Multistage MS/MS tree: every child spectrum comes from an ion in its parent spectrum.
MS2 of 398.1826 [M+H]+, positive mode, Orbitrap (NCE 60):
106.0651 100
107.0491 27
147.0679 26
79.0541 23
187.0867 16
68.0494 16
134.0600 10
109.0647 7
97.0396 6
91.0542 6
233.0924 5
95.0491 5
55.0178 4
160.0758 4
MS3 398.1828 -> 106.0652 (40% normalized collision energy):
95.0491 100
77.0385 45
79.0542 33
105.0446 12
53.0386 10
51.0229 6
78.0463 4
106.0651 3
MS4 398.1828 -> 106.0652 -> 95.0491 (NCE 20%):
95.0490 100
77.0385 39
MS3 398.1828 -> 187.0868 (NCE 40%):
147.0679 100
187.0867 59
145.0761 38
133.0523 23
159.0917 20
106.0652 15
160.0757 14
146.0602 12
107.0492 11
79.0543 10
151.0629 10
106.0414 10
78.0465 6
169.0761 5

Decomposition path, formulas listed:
C20H24N5O4+ -(C13H16N4O4)-> C7H8N+
C20H24N5O4+ -(C9H13N3O3)-> C11H11N2O+
MolecularFormula: C20H23N5O4. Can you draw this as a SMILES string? CCc1nnc(C2CC(O)CN2C(=O)C2=NN(c3cccc(C)c3)C(=O)CC2)o1.
